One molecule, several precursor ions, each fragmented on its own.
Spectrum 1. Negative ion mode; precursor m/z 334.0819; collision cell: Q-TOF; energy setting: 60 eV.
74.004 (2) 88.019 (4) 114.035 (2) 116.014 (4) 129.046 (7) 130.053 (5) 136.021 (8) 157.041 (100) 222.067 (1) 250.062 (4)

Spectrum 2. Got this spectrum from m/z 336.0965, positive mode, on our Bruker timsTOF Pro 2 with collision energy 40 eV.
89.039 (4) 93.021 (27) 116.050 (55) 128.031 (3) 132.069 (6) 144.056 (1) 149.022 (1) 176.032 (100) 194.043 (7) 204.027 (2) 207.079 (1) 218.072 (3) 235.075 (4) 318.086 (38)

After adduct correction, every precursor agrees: 335.0892 from 334.0819 as [M-H]-, 335.0892 from 336.0965 as [M+H]+.
Deduce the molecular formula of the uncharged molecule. C16H12F3N3O2. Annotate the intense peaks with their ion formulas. from the [M-H]- precursor, 157.041 C9H5N2O-; 136.021 C7H3FNO-; 130.053 C8H6N2-; 129.046 C8H5N2-; 88.019 C6H2N-. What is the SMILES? O=C(Nc1ccc2[nH]ccc2c1)c1cccc(OCC(F)(F)F)n1. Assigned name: N-(1H-indol-5-yl)-6-(2,2,2-trifluoroethoxy)pyridine-2-carboxamide.
